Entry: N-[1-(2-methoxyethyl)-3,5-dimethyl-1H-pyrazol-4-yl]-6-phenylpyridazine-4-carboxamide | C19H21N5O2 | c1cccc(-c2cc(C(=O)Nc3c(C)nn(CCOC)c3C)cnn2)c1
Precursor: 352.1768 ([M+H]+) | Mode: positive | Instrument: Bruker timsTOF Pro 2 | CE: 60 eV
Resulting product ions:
68.049(5); 77.039(15) C6H5+; 90.049(6); 93.044(4) C5H5N2+; 94.066(8) C6H8N+; 95.061(5) C5H7N2+; 104.050(11) C7H6N+; 109.077(6) C6H9N2+; 110.074(4) C5H8N3+; 119.061(5) C7H7N2+; 123.056(5) C6H7N2O+; 127.054(100); 128.047(5); 130.064(19); 136.087(10) C7H10N3+; 155.060(6) C10H7N2+; 156.068(26) C10H8N2+; 164.080(5); 205.081(4); 295.136(4)
